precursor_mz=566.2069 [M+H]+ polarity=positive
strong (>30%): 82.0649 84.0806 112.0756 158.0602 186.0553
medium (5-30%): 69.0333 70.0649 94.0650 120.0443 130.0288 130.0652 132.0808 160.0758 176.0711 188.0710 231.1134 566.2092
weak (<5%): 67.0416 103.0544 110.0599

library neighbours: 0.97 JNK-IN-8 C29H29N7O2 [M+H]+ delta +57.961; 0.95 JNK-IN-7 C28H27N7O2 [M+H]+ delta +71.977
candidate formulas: C25H33Cl2F4N5O (-0.4 ppm), C31H28ClN7O2 (+0.6 ppm), C31H27F4N3O3 (+1.4 ppm), C17H36F4N3O11P (-4.8 ppm); 262 CHNOPSFCl formulas within 5 ppm
formula: C31H28ClN7O2
fragments: 186.0553 C11H8NO2+; 176.0711 C10H10NO2+; 158.0602 C10H8NO+; 130.0652 C9H8N+; 112.0756 C6H10NO+; 94.0650 C6H8N+; 84.0806 C5H10N+; 82.0649 C5H8N+
smiles: CN(C)CC=CC(=O)Nc1cccc(C(=O)Nc2cccc(Nc3ncc(Cl)c(-c4c[nH]c5ccccc45)n3)c2)c1
name: THZ2
instrument: Orbitrap ID-X
collision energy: stepped or merged NCE 20/45/60
